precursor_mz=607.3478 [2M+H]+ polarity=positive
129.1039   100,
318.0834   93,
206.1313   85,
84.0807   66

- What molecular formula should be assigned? C15H21N5O2
- Fragment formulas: 84.0807 C5H10N+
- double_bond_equivalents: 8
- Substructure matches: amide, pyrazole
- Identify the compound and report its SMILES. Cc1[nH]nc(C(=O)NC2CCCC2Oc2cnn(C)c2)c1C
- Record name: 4,5-dimethyl-N-[(1S,2R)-2-[(1-methyl-1H-pyrazol-4-yl)oxy]cyclopentyl]-1H-pyrazole-3-carboxamide
- Instrument: Bruker timsTOF Pro 2
- Which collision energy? 60 eV
- CCS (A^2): 239.6
